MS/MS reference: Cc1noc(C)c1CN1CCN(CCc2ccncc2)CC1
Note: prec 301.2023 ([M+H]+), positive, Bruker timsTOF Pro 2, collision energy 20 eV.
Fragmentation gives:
**s [30-100%]** 99.0920 [C5H11N2+] 110.0602 [C6H8NO+] 192.1497 [C11H18N3+] 301.2030 [C17H25N4O+]
**m [5-30%]** 68.0501 [C4H6N+] 106.0655 [C7H8N+] 190.1332 [C11H16N3+] 208.1449 [C11H18N3O+]
Collision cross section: 177.5
